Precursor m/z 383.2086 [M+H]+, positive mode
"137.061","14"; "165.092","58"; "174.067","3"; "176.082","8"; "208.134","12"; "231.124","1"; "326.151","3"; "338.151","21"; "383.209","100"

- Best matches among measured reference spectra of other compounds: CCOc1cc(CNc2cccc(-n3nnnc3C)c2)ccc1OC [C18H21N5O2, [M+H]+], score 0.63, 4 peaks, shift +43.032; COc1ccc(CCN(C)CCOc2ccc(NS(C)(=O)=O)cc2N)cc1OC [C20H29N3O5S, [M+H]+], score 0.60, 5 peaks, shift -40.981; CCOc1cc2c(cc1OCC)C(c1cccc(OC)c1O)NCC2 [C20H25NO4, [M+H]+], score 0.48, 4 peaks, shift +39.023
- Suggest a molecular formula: C21H26N4O3
- Major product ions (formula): 338.151 C19H20N3O3+; 208.134 C12H18NO2+; 176.082 C9H10N3O+; 165.092 C10H13O2+; 137.061 C8H9O2+
- Inferred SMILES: CCOc1ccc(CN(CC)C(=O)c2cnc3cc(C)nn3c2C)cc1OC
- Instrument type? Bruker timsTOF Pro 2
- Energy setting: 20 eV
- Collision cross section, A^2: 189.8
